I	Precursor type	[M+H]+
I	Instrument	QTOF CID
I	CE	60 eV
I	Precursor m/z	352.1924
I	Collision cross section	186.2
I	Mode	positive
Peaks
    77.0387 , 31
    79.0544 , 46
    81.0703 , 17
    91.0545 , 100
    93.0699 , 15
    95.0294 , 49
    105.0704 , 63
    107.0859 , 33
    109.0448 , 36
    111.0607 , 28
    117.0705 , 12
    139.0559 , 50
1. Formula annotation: C19H26FNO4
2. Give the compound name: rac-2-(3-fluorophenoxy)-N-{[(1R,2S)-1-hydroxy-8-oxaspiro[4.5]decan-2-yl]methyl}propanamide
3. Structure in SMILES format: CC(Oc1cccc(F)c1)C(=O)NCC1CCC2(CCOCC2)C1O
